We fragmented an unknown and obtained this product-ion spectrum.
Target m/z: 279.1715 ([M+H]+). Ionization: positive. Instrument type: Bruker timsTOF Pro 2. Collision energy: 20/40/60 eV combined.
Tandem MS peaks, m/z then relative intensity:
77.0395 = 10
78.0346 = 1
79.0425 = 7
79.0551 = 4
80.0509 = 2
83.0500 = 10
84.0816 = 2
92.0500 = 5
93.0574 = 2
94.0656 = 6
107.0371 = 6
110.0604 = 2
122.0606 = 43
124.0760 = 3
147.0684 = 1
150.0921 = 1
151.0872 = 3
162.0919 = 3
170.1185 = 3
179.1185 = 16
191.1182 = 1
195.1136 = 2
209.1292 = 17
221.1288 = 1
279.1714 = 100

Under [M+H]+, neutral M equals 279.1715 - 1.0073 = 278.1642 Da.
Mass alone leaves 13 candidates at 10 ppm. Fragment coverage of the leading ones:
C15H22N2O3 +4.2 ppm, 76%
C10H23ClN6O +7.3 ppm, 17%
C9H23N6O2P +8.0 ppm, 55%
C10H20F2N6O -8.8 ppm, 15%
C8H19FN8O2 +9.8 ppm, 41%
The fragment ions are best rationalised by C15H22N2O3 (delta +4.2 ppm, RDBE 6).
MS2 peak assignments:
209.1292 C11H17N2O2+, loss of C4H6O
179.1185 C10H15N2O+, loss of C5H8O2
122.0606 C7H8NO+, loss of C8H15NO2
94.0656 C6H8N+, loss of C9H15NO3
83.0500 C5H7O+, loss of C10H16N2O2
79.0425 C5H5N+, loss of C10H18NO3
77.0395 C6H5+, loss of C9H18N2O3
Fragment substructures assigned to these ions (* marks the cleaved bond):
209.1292 *CN(Cc1cccc(OC)n1)CC(C)O*
179.1185 *C(C)CN(*)Cc1cccc(OC)n1
122.0606 *Cc1cccc(OC)n1
94.0656 *Cc1cccc(*)n1
In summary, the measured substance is COc1cccc(CN2CC(C)OC3(CCOC3)C2)n1, of composition C15H22N2O3.
